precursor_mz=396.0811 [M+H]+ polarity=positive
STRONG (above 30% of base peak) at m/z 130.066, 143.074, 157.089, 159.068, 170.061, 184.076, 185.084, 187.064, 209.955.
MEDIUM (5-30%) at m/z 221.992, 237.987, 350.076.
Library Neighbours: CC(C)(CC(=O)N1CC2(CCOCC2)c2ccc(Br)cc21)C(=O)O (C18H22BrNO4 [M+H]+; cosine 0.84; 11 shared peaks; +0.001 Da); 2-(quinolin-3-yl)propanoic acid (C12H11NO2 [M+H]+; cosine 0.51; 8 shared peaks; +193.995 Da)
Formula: C18H22BrNO4
Fragments: 209.955 C8H5BrNO+; 187.064 C11H9NO2+; 185.084 C12H11NO+; 184.076 C12H10NO+; 170.061 C11H8NO+; 159.068 C10H9NO+; 157.089 C11H11N+; 143.074 C10H9N+
Smiles: C(=O)(CC(C)CC(=O)O)N1CC2(CCOCC2)c2ccc(Br)cc21
Name: 5-{6-bromo-1,2-dihydrospiro[indole-3,4'-oxan]-1-yl}-3-methyl-5-oxopentanoic acid
Instrument: Bruker timsTOF Pro 2
Collision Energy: 60 eV
Ccs: 186.2
